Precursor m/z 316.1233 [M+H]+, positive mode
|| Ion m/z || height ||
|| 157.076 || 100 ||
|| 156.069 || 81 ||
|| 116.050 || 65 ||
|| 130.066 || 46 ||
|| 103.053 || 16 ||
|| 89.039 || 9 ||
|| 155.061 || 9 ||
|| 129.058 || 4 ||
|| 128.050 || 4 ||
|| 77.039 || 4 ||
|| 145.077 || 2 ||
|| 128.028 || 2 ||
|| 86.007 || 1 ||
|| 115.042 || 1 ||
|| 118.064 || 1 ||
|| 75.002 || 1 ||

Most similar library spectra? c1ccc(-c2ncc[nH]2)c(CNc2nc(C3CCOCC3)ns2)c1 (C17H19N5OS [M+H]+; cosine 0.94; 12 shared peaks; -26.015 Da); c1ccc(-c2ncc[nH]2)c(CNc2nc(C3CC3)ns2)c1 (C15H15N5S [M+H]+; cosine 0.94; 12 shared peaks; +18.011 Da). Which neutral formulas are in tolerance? C12H18FN5O2S (-1.6 ppm), C15H17N5OS (+2.0 ppm), C17H15F2N3O (-7.3 ppm); 43 CHNOPSFCl formulas within 10 ppm. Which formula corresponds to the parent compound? C15H17N5OS. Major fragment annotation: 157.076 C10H9N2+, 156.069 C10H8N2+, 155.061 C10H7N2+, 128.050 C9H6N+, 89.039 C7H5+, 77.039 C6H5+. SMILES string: COCCc1nsc(NCc2ccccc2-c2ncc[nH]2)n1. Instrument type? Bruker timsTOF Pro 2. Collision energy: 60 eV. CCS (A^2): 170.3.
